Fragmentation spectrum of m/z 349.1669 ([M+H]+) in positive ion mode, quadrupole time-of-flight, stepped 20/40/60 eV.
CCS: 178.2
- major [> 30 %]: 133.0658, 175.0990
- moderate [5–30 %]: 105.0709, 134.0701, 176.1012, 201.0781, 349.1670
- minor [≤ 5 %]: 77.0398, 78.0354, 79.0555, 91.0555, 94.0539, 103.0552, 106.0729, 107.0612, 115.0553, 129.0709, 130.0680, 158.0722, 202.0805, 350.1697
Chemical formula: C20H20N4O2. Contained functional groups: amide; benzene ring; pyridine; pyrazole. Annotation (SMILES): Cc1cc(NC(=O)CC2OCCc3ccccc32)n(-c2ccccn2)n1.
